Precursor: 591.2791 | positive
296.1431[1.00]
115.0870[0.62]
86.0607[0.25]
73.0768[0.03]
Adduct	[2M+H]+
Formula	C14H21N3O2S
Fragments	115.0870 C5H11N2O+; 86.0607 C4H8NO+; 73.0768 C3H9N2+
Rdbe	6
Smiles	C1CN(C(=O)NCC(C)Cc2cccs2)CCNC1=O
Instrument	Bruker timsTOF Pro 2
Collision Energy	stepped 20/40/60 eV
Ccs	226.9
